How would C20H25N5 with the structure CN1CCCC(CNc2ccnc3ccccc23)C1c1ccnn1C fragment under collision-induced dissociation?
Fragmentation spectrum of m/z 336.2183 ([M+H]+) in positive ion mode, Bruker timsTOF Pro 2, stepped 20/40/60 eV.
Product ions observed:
- s (> 30 %): 156.069 [C10H8N2+], 157.076 [C10H9N2+], 336.219 [C20H26N5+]
- m (5–30 %): 129.058 [C9H7N+], 130.065 [C9H8N+], 192.150 [C11H18N3+]
- w (≤ 5 %): 95.061 [C5H7N2+], 98.097 [C6H12N+], 145.076 [C9H9N2+]
